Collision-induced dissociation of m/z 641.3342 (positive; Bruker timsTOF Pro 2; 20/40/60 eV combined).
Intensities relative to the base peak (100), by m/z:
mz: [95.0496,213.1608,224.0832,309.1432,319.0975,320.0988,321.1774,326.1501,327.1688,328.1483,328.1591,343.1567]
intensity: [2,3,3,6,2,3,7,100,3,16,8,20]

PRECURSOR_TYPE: [2M+H]+
What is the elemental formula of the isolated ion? C32H43F2N8O4+
Q: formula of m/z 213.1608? C11H21N2O2+
What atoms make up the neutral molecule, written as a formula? C16H21FN4O2
Which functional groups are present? amide; lactam; pyridine; aryl fluoride
Any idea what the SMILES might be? CN1C(=O)CCC1C(=O)N1CCCN(c2ncccc2F)CC1
